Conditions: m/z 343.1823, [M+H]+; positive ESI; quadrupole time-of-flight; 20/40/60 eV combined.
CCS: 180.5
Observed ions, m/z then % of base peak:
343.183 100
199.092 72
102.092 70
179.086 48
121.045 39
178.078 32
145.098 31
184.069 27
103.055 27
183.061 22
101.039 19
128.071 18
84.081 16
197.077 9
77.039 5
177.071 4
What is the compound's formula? C20H23FN2O2. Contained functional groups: alcohol, urea, benzene ring, pyrrolidine, aryl fluoride. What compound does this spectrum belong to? N-[1-(2-fluorophenyl)-2-phenylethyl]-3-(hydroxymethyl)pyrrolidine-1-carboxamide. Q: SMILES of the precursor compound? O=C(NC(Cc1ccccc1)c1ccccc1F)N1CCC(CO)C1.
